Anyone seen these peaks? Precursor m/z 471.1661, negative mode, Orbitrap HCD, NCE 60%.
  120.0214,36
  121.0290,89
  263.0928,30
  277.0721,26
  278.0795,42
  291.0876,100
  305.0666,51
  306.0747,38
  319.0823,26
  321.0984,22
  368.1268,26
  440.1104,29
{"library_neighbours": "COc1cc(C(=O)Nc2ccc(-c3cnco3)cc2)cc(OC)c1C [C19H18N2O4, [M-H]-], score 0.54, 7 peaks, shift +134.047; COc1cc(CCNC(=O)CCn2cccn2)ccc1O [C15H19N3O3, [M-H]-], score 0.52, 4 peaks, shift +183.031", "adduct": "[M-H]-", "neutral_mass": "472.1747", "formula": "C26H24N4O5", "fragments": "440.1104 C24H16N4O5-; 321.0984 C17H13N4O3-; 319.0823 C17H11N4O3-; 291.0876 C16H11N4O2-; 121.0290 C7H5O2-", "rdbe": "17", "class": "Anilides", "smiles": "CNc1nc(-c2cccc(NC(=O)c3ccc(C(=O)OC)cc3)c2)c2cc(OC)c(OC)cc2n1", "name": "Lotamilast"}
